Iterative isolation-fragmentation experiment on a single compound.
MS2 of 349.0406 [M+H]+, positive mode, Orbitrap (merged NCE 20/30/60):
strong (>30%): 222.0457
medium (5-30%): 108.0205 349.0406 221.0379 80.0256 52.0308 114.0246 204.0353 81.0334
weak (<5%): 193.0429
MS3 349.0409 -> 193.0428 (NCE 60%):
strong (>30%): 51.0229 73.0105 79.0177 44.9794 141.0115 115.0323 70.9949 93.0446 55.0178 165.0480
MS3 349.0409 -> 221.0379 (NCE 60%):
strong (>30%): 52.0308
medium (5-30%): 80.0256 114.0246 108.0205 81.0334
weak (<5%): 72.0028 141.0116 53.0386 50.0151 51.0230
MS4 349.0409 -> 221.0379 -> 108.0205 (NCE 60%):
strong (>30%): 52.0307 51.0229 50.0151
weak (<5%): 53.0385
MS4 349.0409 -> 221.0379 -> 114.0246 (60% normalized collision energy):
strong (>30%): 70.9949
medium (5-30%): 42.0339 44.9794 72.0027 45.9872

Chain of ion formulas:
C16H14ClN2O3S+ -(C7H5ClO2)-> C9H9N2OS+
C16H14ClN2O3S+ -(C6H5ClO)-> C10H9N2O2S+ -(C4H5N2S)-> C6H4O2+
C16H14ClN2O3S+ -(C6H5ClO)-> C10H9N2O2S+ -(C6H3O2)-> C4H6N2S+
1. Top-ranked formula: C16H13ClN2O3S
2. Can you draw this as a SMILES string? c1(C(=O)Nc2ncc(C)s2)ccc(COc2ccccc2Cl)o1
